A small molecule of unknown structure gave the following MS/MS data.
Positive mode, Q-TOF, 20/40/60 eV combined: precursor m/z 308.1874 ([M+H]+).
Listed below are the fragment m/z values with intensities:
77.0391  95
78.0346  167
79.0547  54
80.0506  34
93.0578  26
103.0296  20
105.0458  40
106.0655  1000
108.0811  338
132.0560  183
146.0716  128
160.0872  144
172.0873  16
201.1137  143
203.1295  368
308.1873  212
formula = C18H21N5
groups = tertiary amine; aniline nitrogen; nitrile; pyridine
smiles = CC(c1cccnc1)N1CCCN(c2ncccc2C#N)CC1
